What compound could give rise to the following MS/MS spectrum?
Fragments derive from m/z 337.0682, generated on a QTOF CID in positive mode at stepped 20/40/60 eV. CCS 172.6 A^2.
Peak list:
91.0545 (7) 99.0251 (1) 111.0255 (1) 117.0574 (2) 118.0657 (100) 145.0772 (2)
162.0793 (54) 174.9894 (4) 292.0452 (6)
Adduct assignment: [M+H]+
What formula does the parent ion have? C15H17N2O3S2+
Give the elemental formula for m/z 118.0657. C8H8N+
What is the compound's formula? C15H16N2O3S2
Groups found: amide; aniline nitrogen; sulfonamide; benzene ring; thiophene
Tentative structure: CCc1ccc(S(=O)(=O)N2CC(C(N)=O)c3ccccc32)s1
